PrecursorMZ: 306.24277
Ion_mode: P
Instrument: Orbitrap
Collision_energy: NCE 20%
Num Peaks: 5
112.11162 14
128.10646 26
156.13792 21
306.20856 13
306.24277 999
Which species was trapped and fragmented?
[M+H]+
Which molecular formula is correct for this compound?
C19H31NO2
Elemental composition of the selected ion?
C19H32NO2+
Best-matching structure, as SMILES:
Cc1ccc(C(C)C)c(OCC(O)CN2CCC(C)CC2)c1
Proper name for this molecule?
1-(2-isopropyl-5-methylphenoxy)-3-(4-methyl-1-piperidinyl)-2-propanol
